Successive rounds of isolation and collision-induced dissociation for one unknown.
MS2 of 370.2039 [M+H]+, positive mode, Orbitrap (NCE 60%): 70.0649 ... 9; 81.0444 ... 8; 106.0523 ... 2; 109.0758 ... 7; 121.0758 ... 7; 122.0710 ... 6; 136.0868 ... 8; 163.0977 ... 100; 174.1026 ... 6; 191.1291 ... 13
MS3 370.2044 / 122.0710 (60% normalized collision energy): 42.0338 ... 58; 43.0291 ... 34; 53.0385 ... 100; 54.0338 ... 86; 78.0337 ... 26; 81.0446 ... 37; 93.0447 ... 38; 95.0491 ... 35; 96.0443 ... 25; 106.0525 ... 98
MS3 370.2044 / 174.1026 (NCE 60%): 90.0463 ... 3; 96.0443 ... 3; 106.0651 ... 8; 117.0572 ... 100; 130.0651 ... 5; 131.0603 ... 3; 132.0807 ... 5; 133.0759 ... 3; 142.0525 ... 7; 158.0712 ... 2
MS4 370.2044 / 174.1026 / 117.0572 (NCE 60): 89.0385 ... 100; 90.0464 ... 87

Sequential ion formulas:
C20H25FN5O+, minus C14H17FN2O gives C6H8N3+
C20H25FN5O+, minus C10H13FN2O gives C10H12N3+, minus C2H5N2 gives C8H7N+
Identify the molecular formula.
C20H24FN5O
Structure, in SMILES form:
c1(F)ccc2c(c1)CCCN2C(=O)c1nc(C)c(C)c(N2CCC(N)C2)n1
